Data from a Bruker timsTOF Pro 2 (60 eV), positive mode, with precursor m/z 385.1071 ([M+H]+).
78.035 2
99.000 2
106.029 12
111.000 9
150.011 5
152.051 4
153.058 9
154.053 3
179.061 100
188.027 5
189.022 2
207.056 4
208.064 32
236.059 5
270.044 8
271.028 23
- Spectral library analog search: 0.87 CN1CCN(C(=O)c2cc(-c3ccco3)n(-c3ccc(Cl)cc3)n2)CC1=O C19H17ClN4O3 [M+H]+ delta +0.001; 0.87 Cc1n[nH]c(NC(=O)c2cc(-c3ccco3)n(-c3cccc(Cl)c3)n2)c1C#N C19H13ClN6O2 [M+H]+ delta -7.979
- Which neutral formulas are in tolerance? C11H23F2O10P (+0.3 ppm), C19H17ClN4O3 (+2.4 ppm), C10H23Cl2FN4O6 (+5.1 ppm); 175 CHNOPSFCl formulas within 10 ppm
- Formula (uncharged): C19H17ClN4O3
- Main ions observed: 271.028 C14H8ClN2O2+; 270.044 C14H9ClN3O+; 207.056 C13H7N2O+; 179.061 C12H7N2+; 111.000 C6H4Cl+
- Mass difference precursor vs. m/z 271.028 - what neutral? C5H10N2O
- What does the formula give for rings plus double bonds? 13
- Proposed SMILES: c1(-n2nc(C(=O)N3CCN(C)C(=O)C3)cc2-c2ccco2)cccc(Cl)c1
